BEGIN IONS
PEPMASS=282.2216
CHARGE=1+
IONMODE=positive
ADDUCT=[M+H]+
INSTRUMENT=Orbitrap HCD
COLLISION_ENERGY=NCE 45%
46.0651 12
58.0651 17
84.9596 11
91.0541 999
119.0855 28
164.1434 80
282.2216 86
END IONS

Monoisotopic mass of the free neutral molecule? 281.2143
Formula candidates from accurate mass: C20H27N (-0.1 ppm), C10H25F2N7 (+1.3 ppm), C17H28FNO (-4.2 ppm)
Which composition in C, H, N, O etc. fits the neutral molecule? C20H27N
Ion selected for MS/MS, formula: C20H28N+
Chemotaxonomic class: Benzene and substituted derivatives / Phenylpropylamines
Write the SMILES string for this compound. CCN(CCCc1ccccc1)CCCc1ccccc1
What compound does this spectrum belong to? Alverine
